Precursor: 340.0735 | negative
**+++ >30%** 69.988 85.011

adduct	[M-H]-
candidate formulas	C15H14F3N3OS (-0.6 ppm), C14H17Cl2N5O (-0.7 ppm), C15H17F2N3S2 (-7.1 ppm), C15H9F2N7O (-8.5 ppm), C10H15N9OS2 (-9.7 ppm); 90 CHNOPSFCl formulas within 10 ppm
formula	C15H14F3N3OS
rdbe	9
groups	amide; benzene ring; trifluoromethyl
smiles	CCc1nnsc1C(=O)NC1CC1c1ccccc1C(F)(F)F
instrument	Bruker timsTOF Pro 2
collision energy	60 eV
ccs	176.5
